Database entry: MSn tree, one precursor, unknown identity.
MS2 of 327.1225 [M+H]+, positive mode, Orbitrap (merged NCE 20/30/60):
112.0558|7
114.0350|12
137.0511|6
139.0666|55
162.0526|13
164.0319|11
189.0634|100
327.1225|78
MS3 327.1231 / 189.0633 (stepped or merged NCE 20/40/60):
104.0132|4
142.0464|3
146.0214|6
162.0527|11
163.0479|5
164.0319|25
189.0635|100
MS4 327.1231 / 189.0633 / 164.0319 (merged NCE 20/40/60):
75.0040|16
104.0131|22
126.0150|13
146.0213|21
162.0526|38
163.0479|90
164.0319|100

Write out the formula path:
C15H15F4N4+, minus C7H7FN2 gives C8H8F3N2+
Formula: C15H14F4N4
Smiles: n1cc(C(F)(F)F)ccc1N1CCN(c2ccc(F)cn2)CC1
